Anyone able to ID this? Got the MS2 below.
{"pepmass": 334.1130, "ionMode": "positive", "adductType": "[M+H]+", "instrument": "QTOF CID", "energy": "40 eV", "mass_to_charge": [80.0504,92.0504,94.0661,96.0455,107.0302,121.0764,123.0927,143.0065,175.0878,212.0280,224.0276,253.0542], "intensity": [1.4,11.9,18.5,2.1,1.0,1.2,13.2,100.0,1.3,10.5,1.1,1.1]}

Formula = C17H17ClFN3O
Smiles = CN1C(=O)CC(NCc2ccc(F)cc2Cl)C1c1cccnc1
Name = (4R,5S)-4-{[(2-chloro-4-fluorophenyl)methyl]amino}-1-methyl-5-(pyridin-3-yl)pyrrolidin-2-one
